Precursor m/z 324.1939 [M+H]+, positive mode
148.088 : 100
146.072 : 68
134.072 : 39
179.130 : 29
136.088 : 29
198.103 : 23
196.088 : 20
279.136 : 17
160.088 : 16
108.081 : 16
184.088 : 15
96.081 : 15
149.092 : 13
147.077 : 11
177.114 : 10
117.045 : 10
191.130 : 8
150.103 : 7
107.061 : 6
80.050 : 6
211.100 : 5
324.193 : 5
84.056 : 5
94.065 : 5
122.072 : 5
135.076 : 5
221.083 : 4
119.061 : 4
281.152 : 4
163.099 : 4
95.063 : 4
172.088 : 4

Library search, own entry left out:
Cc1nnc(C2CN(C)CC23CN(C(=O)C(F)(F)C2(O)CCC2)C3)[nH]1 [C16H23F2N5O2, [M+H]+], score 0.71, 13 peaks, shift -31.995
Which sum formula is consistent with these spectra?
C17H21N7
PRECURSOR_FORMULA:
C17H22N7+
Give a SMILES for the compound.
Cc1nc(C2CN(C)CC23CN(c2ccc(C#N)c(C)n2)C3)n[nH]1
MS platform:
Bruker timsTOF Pro 2
Energy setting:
40 eV
Collision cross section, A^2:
189.8
